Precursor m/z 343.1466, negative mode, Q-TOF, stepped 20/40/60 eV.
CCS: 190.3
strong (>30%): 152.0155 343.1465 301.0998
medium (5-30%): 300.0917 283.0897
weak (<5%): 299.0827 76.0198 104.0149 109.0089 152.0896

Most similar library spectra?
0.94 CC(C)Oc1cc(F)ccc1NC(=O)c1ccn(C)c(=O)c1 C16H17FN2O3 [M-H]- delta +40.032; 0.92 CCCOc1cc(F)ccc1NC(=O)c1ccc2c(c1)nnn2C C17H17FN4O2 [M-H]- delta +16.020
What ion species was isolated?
[M-H]-
Molecular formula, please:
C19H21FN2O3
What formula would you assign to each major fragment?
301.0998 C16H14FN2O3-; 300.0917 C16H13FN2O3-; 152.0155 C7H3FNO2-
SMILES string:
CC(=O)NCc1ccc(C(=O)Nc2cc(F)ccc2OC(C)C)cc1
